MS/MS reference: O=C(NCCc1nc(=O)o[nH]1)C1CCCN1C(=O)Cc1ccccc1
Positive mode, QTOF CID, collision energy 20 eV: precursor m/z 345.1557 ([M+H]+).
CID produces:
- 70.066(23) <C4H8N+>
- 188.108(100) <C12H14NO+>
- 189.047(3)
- 216.101(24) <C13H14NO2+>
- 216.106(5)
- 227.115(29) <C9H15N4O3+>
